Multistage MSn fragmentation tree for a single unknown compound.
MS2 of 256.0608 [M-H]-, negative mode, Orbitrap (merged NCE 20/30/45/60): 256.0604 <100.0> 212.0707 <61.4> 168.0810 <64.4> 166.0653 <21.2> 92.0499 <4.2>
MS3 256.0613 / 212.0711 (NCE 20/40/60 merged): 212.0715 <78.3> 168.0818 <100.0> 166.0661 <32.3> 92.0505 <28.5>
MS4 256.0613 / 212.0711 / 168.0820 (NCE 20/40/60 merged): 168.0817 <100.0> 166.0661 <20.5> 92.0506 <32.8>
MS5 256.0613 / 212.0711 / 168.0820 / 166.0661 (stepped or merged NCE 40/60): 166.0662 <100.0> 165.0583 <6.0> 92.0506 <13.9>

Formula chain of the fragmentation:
C14H10NO4-, minus CO2 gives C13H10NO2-, minus CO2 gives C12H10N-, minus H2 gives C12H8N-
1. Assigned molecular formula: C14H11NO4
2. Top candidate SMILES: c1(Nc2ccc(C(=O)O)cc2)ccc(C(=O)O)cc1
3. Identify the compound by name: 4,4'-Iminodibenzoic acid
